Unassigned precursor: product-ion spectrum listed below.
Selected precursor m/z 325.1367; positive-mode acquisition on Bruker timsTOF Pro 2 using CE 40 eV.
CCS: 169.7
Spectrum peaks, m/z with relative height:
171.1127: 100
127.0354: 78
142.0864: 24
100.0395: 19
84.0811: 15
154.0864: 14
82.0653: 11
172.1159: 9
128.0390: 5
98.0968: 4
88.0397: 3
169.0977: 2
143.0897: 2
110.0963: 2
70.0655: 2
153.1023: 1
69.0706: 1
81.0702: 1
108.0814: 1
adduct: [M+H]+
formula: C16H18F2N2O3
smiles: O=C(Cc1cc(F)ccc1F)N1CCC(CN2CCOC2=O)C1
